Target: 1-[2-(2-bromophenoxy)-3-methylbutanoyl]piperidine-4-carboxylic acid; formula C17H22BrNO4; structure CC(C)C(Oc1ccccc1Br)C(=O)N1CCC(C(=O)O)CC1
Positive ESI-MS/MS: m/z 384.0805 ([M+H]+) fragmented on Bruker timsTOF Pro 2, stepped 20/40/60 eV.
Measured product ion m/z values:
67.0543 (I=19)[C5H7+]  84.0809 (I=36)[C5H10N+]  110.0608 (I=34)[C6H8NO+]  112.0760 (I=23)[C6H10NO+]  128.0715 (I=44)[C6H10NO2+]  130.0869 (I=44)[C6H12NO2+]  148.0891 (I=14)[C10H12O+]  156.0663 (I=100)[C7H10NO3+]  198.1131 (I=29)[C10H16NO3+]  212.1290 (I=28)[C11H18NO3+]  227.0070 (I=13)[C10H12BrO+]  384.0813 (I=73)[C17H23BrNO4+]
Collision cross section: 177.8
